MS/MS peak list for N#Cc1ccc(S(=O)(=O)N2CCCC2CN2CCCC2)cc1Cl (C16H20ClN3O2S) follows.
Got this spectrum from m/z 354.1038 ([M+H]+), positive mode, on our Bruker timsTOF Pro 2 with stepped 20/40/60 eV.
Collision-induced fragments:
Intermediate (5–30 %): [283.031 [C12H12ClN2O2S+],199.957 [C7H3ClNO2S+],164.002,135.995 [C7H3ClN+],110.097 [C7H12N+],84.081 [C5H10N+]]
Dominant (> 30 %): [354.105 [C16H21ClN3O2S+]]
CCS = 182.9
